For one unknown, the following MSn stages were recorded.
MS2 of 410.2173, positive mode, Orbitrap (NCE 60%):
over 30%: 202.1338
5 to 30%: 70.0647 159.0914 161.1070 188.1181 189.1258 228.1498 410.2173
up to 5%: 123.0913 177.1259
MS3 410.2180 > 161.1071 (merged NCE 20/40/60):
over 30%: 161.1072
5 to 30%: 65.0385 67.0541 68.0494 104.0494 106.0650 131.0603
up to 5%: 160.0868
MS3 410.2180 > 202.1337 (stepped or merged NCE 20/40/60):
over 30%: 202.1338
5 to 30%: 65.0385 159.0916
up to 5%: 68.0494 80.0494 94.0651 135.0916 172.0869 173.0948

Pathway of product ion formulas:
C20H27F3N5O+ -(C10H14F3N3O)-> C10H13N2+
C20H27F3N5O+ -(C8H11F3N2O)-> C12H16N3+
ADDUCT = [M+H]+
FORMULA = C20H26F3N5O
SMILES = O=C1C(N2CCN(c3nc(C4CC4)nc4c3CCC4)CC2)CCN1CC(F)(F)F
